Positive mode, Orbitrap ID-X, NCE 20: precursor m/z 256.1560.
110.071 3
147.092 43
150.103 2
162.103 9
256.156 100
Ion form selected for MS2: [M+H]+. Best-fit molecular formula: C14H17N5. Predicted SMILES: Cc1cc(NC2CCN(c3ccccn3)C2)ncn1.
